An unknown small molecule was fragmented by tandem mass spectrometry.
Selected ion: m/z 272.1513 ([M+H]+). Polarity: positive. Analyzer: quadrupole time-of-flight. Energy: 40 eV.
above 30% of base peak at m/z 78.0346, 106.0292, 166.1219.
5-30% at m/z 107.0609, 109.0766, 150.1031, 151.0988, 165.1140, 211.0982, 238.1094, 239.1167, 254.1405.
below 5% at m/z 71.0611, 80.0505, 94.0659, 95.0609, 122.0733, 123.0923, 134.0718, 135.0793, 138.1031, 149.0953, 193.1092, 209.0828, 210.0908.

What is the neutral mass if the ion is [M+H]+? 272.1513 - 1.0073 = 271.1440 Da.
Mass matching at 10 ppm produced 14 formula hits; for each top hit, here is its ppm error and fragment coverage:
C11H18FN5O2 -1.6 ppm, 96%
C14H17N5O +2.6 ppm, 98%
C11H21N5OS -9.8 ppm, 92%
Coverage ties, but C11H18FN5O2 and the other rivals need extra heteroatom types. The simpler C14H17N5O is right (+2.6 ppm; RDBE 9).
Key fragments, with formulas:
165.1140 C8H13N4+, loss of C6H5NO
151.0988 C7H11N4+, loss of C7H7NO
150.1031 C8H12N3+, loss of C6H6N2O
106.0292 C6H4NO+, loss of C8H14N4
78.0346 C5H4N+, loss of C9H14N4O
Fragment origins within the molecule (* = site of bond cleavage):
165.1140 *NCc1cc(C)nc(N(C)C)n1
150.1031 *Cc1cc(C)nc(N(C)C)n1
106.0292 *C(=O)c1cccnc1
78.0346 *c1cccnc1
Pretty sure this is N-{[2-(dimethylamino)-6-methylpyrimidin-4-yl]methyl}pyridine-3-carboxamide, C14H17N5O, SMILES Cc1cc(CNC(=O)c2cccnc2)nc(N(C)C)n1.
